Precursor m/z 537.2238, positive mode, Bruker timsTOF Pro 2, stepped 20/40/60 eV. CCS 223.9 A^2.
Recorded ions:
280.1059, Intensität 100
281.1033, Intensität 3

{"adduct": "[2M+Na]+", "neutral_mass": "257.1164", "formula": "C14H15N3O2"}
